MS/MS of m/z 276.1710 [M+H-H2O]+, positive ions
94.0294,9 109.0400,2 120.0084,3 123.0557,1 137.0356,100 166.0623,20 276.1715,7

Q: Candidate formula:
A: C15H23N3O3
Q: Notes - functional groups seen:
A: amide; alcohol
Q: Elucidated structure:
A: CC(C)(CNC(=O)c1cc(C(N)=O)c[nH]1)C1(O)CCCC1
Q: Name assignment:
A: N2-[2-(1-hydroxycyclopentyl)-2-methylpropyl]-1H-pyrrole-2,4-dicarboxamide
Q: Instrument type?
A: Bruker timsTOF Pro 2
Q: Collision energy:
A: 20/40/60 eV combined
Q: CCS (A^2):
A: 169.3
